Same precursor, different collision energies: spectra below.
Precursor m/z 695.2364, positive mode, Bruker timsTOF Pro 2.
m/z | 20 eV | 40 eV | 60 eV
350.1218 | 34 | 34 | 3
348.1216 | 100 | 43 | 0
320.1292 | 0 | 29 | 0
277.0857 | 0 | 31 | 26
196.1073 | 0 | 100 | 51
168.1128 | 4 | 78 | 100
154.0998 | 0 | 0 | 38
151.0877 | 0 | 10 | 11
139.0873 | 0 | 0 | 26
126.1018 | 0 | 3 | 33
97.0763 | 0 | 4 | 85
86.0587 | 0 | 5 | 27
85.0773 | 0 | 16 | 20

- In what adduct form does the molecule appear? [2M+H]+
- Fragmentation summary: 168.1128 C8H14N3O+, 139.0873 C7H11N2O+, 126.1018 C6H12N3+, 97.0763 C5H9N2+, 86.0587 C4H8NO+, 85.0773 C4H9N2+
- What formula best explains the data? C16H18ClN5O2
- Write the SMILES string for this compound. O=C1CC2(CNC2)N(Cc2nc(-c3cccc(Cl)c3)no2)CCN1
